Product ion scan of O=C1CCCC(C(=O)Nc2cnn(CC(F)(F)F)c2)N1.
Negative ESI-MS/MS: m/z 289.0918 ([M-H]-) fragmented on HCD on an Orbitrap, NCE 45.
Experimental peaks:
289.091	14
179.069	11
125.015	9
108.020	100
97.020	7
96.045	22
67.030	13
41.998	18
